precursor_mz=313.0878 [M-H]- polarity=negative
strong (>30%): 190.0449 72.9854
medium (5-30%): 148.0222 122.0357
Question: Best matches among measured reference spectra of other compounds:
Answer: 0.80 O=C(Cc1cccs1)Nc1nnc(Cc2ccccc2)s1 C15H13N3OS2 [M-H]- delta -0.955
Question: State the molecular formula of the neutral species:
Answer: C14H14N6OS
Question: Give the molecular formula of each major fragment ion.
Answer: 190.0449 C9H8N3S-; 122.0357 C5H4N3O-
Question: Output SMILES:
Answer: O=C(NCc1cc[nH]n1)Nc1nnc(Cc2ccccc2)s1
Question: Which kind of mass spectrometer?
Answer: Bruker timsTOF Pro 2
Question: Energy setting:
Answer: 40 eV
Question: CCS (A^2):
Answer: 190.2
